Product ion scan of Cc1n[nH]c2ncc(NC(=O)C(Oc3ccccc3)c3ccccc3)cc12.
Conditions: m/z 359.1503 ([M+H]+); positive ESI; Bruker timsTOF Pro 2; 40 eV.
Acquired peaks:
121.064 / 5 (C8H9O+)
148.075 / 100
222.102 / 2
223.111 / 9
236.106 / 3
237.114 / 24 (C14H13N4+)
265.109 / 15 (C15H13N4O+)
